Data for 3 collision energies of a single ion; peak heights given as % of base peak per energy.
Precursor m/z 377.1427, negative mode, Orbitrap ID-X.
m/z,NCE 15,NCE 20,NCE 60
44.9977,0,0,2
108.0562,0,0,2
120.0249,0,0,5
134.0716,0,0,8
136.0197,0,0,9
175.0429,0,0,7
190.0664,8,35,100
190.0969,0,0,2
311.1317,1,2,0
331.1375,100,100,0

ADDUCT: [M+HCOO]-
FRAGMENTS: 331.1375 C17H17F2N4O-
FORMULA: C17H18F2N4O
NAME: N-(2,4-difluorophenyl)-1-(6-methylpyridazin-3-yl)piperidine-3-carboxamide
SMILES: Cc1ccc(N2CCCC(C(=O)Nc3ccc(F)cc3F)C2)nn1
